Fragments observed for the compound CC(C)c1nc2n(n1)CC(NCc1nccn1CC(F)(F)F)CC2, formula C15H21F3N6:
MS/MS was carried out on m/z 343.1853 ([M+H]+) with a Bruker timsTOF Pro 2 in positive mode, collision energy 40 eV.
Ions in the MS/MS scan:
m/z | Rel. Int. [%] | Annotation
:--- | :--- | :---
163.0481 | 100 | C6H6F3N2+
151.0481 | 31 | C5H6F3N2+
164.1185 | 29 | C9H14N3+
193.1451 | 24 | C10H17N4+
138.1033 | 3 | C7H12N3+
343.1871 | 2 | C15H22F3N6+
CCS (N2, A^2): 178.3
